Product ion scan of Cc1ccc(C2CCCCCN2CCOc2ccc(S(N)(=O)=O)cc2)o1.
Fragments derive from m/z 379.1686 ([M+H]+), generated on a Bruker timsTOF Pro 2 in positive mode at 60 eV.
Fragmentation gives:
strong (>30%): 95.0496 [C6H7O+] 91.0549 [C7H7+]
medium (5-30%): 77.0395 [C6H5+] 79.0553 [C6H7+] 93.0703 [C7H9+] 121.0654 [C8H9O+] 81.0710 [C6H9+] 115.0546 [C9H7+] 117.0706 [C9H9+] 105.0703 [C8H9+] 103.0549 [C8H7+]
weak (<5%): 119.0498 [C8H7O+] 80.0506 [C5H6N+] 122.0974 [C8H12N+] 67.0552 [C5H7+] 108.0812 [C7H10N+] 94.0656 [C6H8N+] 107.0495 [C7H7O+] 93.0574 [C6H7N+] 82.0661 [C5H8N+]
